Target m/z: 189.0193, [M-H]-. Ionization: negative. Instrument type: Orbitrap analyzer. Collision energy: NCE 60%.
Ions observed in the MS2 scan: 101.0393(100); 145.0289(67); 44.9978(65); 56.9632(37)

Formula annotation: C10H6O4
Inferred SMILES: o1c(C(=O)O)cc(=O)c2ccccc12
State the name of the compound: chromocarb
